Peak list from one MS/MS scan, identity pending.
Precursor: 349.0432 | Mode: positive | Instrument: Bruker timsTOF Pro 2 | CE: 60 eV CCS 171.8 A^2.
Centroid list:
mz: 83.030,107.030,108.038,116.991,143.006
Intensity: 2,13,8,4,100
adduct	[M+H]+
neutral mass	348.0347
precursor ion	C13H15ClFN2O4S+
fragments	143.006 C7H5ClF+; 108.038 C7H5F+; 107.030 C7H4F+
formula	C13H14ClFN2O4S
smiles	CN(Cc1ccc(F)cc1Cl)C(=O)C1CS(=O)(=O)CC(=O)N1
